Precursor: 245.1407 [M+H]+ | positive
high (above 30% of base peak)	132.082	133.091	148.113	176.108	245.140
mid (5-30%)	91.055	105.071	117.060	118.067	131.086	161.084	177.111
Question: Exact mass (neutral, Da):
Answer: 244.1324
Question: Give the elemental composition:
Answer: C13H16N4O
Question: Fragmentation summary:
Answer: 176.108 C11H14NO+; 148.113 C10H14N+; 133.091 C9H11N+; 132.082 C9H10N+; 118.067 C8H8N+; 117.060 C8H7N+; 105.071 C8H9+; 91.055 C7H7+
Question: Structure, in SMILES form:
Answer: Cc1ccc(NC(=O)C(C)n2cncn2)cc1C
Question: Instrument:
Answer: Bruker timsTOF Pro 2
Question: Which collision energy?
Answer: stepped 20/40/60 eV
Question: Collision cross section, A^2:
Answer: 164.7
